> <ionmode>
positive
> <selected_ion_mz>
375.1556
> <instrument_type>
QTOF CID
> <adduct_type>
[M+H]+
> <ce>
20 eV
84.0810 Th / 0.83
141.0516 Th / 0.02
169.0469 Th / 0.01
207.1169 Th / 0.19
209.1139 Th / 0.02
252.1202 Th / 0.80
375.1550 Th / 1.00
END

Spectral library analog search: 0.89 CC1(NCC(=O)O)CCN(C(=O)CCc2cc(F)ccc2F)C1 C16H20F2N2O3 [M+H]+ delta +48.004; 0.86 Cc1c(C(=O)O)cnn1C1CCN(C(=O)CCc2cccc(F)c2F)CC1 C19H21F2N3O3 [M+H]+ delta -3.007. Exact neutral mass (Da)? 374.1476. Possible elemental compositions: C17H24F2N2O3S (+2.0 ppm), C13H23N6O5P (+4.2 ppm), C17H21F3N2O4 (+8.0 ppm); 104 CHNOPSFCl formulas within 10 ppm. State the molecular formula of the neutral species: C17H24F2N2O3S. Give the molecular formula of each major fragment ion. 252.1202 C14H16F2NO+; 84.0810 C5H10N+. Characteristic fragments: 84.0810 = tetrahydropyridinium (piperidine type). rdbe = 6. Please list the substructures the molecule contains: amide, sulfonamide, benzene ring, piperidine, aryl fluoride. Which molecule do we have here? N-{1-[3-(2,6-difluorophenyl)propanoyl]piperidin-4-yl}-N-methylethane-1-sulfonamide. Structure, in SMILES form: C(=O)(CCc1c(F)cccc1F)N1CCC(N(C)S(=O)(=O)CC)CC1.
